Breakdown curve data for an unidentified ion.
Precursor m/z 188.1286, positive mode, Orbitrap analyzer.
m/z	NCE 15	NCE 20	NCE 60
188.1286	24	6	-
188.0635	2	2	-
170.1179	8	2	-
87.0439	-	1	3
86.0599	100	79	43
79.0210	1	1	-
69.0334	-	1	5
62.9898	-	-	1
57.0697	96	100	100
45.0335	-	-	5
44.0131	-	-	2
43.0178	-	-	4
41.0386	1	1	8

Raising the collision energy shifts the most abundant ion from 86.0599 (C4H8NO+) to 57.0697 (C4H9+).
Which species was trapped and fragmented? [M+H]+
What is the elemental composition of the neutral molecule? C9H17NO3
Q: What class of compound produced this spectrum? Organic acids and derivatives > Carboxylic acids and derivatives > Amino acids, peptides, and analogues
Identified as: Pivagabine
Best-matching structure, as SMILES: CC(C)(C)C(=O)NCCCC(=O)O
